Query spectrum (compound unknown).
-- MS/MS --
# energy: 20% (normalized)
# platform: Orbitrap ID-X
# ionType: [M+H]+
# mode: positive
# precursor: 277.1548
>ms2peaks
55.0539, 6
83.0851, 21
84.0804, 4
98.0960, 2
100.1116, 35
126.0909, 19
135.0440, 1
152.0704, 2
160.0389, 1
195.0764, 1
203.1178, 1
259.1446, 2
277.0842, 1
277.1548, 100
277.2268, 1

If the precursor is [M+H]+, then M = 277.1548 - 1.0073 = 276.1475 Da.
5 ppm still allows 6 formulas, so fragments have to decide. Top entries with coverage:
C15H20N2O3 +0.5 ppm, 98%
C8H20N8OS -2.0 ppm, 98%
C10H21ClN6O +3.6 ppm, 97%
C12H21FN2O4 -3.7 ppm, 95%
C9H21N6O2P +4.2 ppm, 95%
Result: C15H20N2O3 (+0.5 ppm, RDBE 7). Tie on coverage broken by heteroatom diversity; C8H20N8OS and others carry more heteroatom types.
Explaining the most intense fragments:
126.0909 C7H12NO+, loss of C8H9NO2
100.1116 C6H14N+, loss of C9H7NO3
84.0804 C5H10N+, loss of C10H11NO3
83.0851 C6H11+, loss of C9H10N2O3
55.0539 C4H7+, loss of C11H14N2O3
Identified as CC1(C)CCCN1C(=O)NCc1cccc(C(=O)O)c1 (molecular formula C15H20N2O3).
